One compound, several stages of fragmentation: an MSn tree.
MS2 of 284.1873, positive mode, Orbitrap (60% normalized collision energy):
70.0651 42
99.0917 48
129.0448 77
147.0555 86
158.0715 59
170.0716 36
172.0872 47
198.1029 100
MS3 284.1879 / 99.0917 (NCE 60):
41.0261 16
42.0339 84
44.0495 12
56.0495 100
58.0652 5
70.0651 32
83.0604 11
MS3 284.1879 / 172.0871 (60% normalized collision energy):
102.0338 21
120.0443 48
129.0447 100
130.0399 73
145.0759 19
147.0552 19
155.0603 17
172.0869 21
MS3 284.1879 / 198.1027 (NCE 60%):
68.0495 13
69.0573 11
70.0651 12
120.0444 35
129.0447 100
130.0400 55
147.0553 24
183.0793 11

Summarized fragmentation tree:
C16H22N5+, minus C11H11N3 gives C5H11N2+
C16H22N5+, minus C6H12N2 gives C10H10N3+
C16H22N5+, minus C4H10N2 gives C12H12N3+
{"adduct": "[M+H]+", "formula": "C16H21N5", "smiles": "c1nc2ccccc2nc1N1CCC(N2CCNCC2)C1"}
